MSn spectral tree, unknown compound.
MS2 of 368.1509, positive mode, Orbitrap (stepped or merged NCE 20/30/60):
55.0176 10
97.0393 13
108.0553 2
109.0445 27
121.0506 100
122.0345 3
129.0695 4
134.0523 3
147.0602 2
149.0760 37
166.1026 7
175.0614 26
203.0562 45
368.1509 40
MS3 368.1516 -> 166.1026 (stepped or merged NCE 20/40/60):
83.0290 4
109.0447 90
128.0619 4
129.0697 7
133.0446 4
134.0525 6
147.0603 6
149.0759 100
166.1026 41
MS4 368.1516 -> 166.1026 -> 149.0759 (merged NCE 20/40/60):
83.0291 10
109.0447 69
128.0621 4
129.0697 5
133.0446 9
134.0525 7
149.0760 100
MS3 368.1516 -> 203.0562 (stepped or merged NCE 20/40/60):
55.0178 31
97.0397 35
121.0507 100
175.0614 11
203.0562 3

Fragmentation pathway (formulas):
C19H19FN5O2+ -(C9H6N4O2)-> C10H13FN+ -(H3N)-> C10H10F+
C19H19FN5O2+ -(C10H12FN)-> C9H7N4O2+
Identify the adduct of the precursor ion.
[M+H]+
Formula:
C19H18FN5O2
Write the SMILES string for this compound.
O=C(CCc1nc(-c2ncccn2)no1)N1CCCC1c1cccc(F)c1
